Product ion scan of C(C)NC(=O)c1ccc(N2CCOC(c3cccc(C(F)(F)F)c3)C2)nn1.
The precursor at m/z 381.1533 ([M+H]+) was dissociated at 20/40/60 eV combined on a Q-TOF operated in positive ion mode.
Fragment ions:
mz=120.056, i=2
mz=122.071, i=6, ion=C6H8N3+
mz=159.042, i=4, ion=C8H6F3+
mz=193.108, i=16, ion=C9H13N4O+
mz=264.074, i=2, ion=C13H9F3N3+
mz=308.091, i=3
mz=336.096, i=5, ion=C16H13F3N3O2+
mz=363.144, i=2, ion=C18H18F3N4O+
mz=381.154, i=100, ion=C18H20F3N4O2+
Ion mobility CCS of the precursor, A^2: 192.2
